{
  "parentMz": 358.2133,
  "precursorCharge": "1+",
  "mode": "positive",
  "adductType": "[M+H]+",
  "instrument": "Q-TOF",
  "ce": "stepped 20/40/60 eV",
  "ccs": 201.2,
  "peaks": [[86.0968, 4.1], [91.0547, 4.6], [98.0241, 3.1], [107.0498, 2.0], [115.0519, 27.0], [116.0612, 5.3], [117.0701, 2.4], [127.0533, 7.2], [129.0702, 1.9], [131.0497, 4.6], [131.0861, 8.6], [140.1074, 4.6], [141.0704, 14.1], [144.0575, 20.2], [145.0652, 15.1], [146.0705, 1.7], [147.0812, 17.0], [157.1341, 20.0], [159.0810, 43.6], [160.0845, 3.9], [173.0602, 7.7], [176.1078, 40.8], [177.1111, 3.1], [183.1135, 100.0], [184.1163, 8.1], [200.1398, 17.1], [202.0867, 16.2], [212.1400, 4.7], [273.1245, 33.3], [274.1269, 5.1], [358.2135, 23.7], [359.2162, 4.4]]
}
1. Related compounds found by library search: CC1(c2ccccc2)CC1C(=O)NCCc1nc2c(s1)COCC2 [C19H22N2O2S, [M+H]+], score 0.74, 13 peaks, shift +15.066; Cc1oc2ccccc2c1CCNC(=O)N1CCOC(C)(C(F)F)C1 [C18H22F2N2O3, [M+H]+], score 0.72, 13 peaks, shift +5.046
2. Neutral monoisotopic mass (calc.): 357.2052
3. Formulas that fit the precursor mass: C20H27N3O3 (+2.2 ppm), C14H28N7O2P (+5.1 ppm), C10H31N9OS2 (-9.2 ppm); 41 CHNOPSFCl formulas within 10 ppm
4. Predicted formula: C20H27N3O3
5. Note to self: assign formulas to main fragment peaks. 273.1245 C15H17N2O3+, 200.1398 C9H18N3O2+, 183.1135 C9H15N2O2+, 176.1078 C11H14NO+, 159.0810 C11H11O+, 157.1341 C8H17N2O+, 147.0812 C10H11O+, 115.0519 C4H7N2O2+
6. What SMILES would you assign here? O=C(CCNC(=O)N1CC=C(c2ccc(O)cc2)CC1)NC1CCCC1
